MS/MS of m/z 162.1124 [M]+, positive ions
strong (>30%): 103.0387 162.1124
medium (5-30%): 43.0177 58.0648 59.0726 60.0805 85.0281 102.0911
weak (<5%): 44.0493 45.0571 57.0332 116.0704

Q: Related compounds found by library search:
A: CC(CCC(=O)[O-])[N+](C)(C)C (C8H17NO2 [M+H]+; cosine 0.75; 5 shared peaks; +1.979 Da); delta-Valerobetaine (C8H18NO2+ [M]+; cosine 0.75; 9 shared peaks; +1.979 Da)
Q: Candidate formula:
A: C7H16NO3+
Q: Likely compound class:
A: Organic nitrogen compounds > Organonitrogen compounds > Quaternary ammonium salts
Q: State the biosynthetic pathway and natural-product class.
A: Fatty acids > Fatty esters > Fatty acyl carnitines
Q: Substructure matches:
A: carboxylic acid; alcohol; quaternary ammonium
Q: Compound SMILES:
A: C[N+](C)(C)CC(O)CC(=O)O
Q: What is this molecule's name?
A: L-carnitine
Q: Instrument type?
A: Orbitrap ID-X
Q: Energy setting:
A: stepped or merged NCE 20/30/60
